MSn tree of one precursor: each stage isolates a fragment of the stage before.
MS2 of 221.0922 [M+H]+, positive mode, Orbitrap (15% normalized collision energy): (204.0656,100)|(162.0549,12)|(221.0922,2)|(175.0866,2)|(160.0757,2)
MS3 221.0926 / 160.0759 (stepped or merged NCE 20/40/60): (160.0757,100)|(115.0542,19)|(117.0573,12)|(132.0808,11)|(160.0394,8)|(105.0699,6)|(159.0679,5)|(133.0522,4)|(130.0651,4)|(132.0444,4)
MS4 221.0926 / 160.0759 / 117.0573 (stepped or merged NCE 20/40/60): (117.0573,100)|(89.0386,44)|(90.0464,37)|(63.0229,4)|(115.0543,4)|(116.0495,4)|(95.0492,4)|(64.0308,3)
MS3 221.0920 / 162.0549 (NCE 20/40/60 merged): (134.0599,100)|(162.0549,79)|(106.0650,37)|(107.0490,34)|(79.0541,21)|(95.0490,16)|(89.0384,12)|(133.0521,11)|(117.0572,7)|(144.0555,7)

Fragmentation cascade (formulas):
C11H13N2O3+, minus CH3NO2 gives C10H10NO+, minus C2H3O gives C8H7N+
C11H13N2O3+, minus C2H5NO gives C9H8NO2+
1. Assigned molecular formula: C11H12N2O3
2. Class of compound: Tryptamines and derivatives
3. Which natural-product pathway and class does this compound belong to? Amino acids and Peptides > Small peptides > Aminoacids
4. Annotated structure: NC(Cc1c[nH]c2ccc(O)cc12)C(=O)O
5. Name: 5-hydroxy-L-tryptophan
